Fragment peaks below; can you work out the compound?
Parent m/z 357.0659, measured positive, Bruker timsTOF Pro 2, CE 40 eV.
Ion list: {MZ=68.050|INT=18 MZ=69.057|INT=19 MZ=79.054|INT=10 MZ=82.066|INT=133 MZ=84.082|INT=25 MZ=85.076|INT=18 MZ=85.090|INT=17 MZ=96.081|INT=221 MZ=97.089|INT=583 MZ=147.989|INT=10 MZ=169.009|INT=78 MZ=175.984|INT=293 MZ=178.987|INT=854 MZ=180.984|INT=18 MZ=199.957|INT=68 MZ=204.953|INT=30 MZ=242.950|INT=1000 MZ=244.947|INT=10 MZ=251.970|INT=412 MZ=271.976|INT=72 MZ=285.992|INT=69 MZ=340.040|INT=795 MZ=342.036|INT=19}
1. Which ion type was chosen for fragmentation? [M+H]+
2. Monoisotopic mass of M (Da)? 356.0573
3. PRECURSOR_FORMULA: C13H17ClF3N2O2S+
4. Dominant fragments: 340.040 C13H14ClF3NO2S+, 251.970 C8H5ClF2NO2S+, 242.950 C7H3ClF3O2S+, 178.987 C7H3ClF3+, 97.089 C6H11N+
5. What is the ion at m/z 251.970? C8H5ClF2NO2S+
6. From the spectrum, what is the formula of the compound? C13H16ClF3N2O2S
7. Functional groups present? primary amine; sulfonamide; benzene ring; piperidine; trifluoromethyl; aryl chloride
8. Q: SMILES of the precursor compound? FC(F)(F)c1cc(Cl)ccc1S(=O)(=O)N1CCC(CN)CC1
9. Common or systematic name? 1-{1-[4-chloro-2-(trifluoromethyl)benzenesulfonyl]piperidin-4-yl}methanamine
